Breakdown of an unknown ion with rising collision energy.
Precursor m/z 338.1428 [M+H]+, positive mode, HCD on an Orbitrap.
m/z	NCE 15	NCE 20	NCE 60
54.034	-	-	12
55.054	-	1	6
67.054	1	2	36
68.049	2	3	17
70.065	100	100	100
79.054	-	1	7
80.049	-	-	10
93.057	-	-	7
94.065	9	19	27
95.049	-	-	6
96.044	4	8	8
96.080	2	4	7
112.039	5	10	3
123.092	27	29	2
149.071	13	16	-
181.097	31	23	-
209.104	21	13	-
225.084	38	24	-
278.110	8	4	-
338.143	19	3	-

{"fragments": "225.084 C11H11F2N2O+, 209.104 C9H13N4O2+, 149.071 C8H9N2O+, 70.065 C4H8N+, 68.049 C4H6N+, 54.034 C3H4N+", "formula": "C15H17F2N5O2", "smiles": "COCc1cn(C2CCN(C(=O)Nc3c(F)cccc3F)C2)nn1"}
